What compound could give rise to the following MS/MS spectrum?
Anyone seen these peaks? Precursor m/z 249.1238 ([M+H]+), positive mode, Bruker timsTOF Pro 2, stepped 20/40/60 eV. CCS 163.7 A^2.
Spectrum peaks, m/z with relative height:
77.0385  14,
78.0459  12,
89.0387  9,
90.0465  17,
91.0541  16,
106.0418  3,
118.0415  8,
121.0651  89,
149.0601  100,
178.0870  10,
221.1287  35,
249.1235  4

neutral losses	CO (carbon monoxide) to 221.1287
formula	C13H16N2O3
groups	ester, lactam, methoxy, tertiary amine, benzene ring, piperazine
smiles	COC(=O)c1ccc(CN2CCNC(=O)C2)cc1
name	methyl 4-[(3-oxopiperazin-1-yl)methyl]benzoate
